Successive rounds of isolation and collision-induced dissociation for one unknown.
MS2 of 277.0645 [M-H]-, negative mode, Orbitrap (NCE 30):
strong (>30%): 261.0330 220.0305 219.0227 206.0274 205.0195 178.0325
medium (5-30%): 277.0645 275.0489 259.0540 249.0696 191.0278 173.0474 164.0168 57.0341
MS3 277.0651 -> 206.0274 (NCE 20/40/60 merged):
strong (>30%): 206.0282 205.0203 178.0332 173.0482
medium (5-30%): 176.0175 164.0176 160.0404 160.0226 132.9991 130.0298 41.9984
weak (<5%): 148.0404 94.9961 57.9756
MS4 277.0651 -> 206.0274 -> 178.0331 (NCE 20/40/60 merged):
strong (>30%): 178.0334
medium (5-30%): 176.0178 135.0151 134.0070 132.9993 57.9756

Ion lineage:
C13H13N2O3S- -(C3H5NO)-> C10H8NO2S- -(CO)-> C9H8NOS-
Formula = C13H14N2O3S
Smiles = CC1(O)CN(C(=O)c2ccc3c(c2)NC(=O)CS3)C1
